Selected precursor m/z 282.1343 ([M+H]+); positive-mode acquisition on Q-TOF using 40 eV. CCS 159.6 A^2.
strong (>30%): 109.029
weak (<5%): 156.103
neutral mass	281.1263
formula	C14H19NO5
fragments	109.029 C6H5O2+
smiles	Cc1occc1C(=O)NCC1(CC(=O)O)CCOCC1
